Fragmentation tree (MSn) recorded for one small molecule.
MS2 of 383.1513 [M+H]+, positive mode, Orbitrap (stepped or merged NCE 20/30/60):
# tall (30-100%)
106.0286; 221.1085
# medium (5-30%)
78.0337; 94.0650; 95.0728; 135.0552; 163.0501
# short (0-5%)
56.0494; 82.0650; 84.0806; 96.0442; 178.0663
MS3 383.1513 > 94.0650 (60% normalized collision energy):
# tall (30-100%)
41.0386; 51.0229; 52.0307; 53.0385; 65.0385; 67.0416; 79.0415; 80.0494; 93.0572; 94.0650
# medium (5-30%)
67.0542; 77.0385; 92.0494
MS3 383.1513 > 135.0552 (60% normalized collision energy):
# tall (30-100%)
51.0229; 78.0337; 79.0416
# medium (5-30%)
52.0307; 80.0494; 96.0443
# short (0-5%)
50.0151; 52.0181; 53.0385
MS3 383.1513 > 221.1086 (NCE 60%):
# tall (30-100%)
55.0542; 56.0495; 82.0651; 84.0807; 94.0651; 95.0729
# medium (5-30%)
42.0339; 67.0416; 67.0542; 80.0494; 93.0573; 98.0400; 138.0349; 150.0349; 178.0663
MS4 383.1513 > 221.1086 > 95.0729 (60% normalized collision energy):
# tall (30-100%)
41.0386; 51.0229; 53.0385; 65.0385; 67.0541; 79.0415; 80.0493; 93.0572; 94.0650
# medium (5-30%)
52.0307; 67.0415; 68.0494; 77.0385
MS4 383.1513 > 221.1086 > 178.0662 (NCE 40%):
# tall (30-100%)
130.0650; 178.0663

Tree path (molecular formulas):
C20H20FN4O3+ -(C14H12FN3O3)-> C6H8N+
C20H20FN4O3+ -(C13H13FN2O2)-> C7H7N2O+
C20H20FN4O3+ -(C8H6N2O2)-> C12H14FN2O+ -(C6H5FNO)-> C6H9N+
C20H20FN4O3+ -(C8H6N2O2)-> C12H14FN2O+ -(C2H5N)-> C10H9FNO+
FORMULA	C20H19FN4O3
SMILES	O=C(NCC(=O)N1CCC(c2noc3cc(F)ccc23)CC1)c1cccnc1
